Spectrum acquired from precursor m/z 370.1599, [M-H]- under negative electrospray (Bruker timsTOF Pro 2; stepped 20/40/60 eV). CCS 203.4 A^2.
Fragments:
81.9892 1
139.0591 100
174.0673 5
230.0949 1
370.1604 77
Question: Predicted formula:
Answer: C20H25N3O2S
Question: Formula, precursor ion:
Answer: C20H24N3O2S-
Question: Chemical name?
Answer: 5-tert-butyl-N-[1-(pyridine-4-carbonyl)piperidin-4-yl]thiophene-2-carboxamide
Question: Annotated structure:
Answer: CC(C)(C)c1ccc(C(=O)NC2CCN(C(=O)c3ccncc3)CC2)s1
